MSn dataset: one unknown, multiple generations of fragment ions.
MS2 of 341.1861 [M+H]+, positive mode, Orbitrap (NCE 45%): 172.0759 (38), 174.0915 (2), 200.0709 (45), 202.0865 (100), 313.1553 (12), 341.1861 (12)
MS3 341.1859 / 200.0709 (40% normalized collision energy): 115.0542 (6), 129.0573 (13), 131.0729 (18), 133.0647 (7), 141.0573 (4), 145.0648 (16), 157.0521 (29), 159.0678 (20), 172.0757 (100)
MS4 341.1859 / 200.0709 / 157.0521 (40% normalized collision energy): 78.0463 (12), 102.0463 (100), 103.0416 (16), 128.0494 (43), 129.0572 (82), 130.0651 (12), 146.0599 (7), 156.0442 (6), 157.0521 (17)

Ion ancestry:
C20H25N2O3+, minus C8H15NO gives C12H10NO2+, minus C2H3O gives C10H7NO+
FORMULA	C20H24N2O3
SMILES	COc1ccc2nc(C)c(C(=O)N3CCOCC4(CCC4)C3)cc2c1
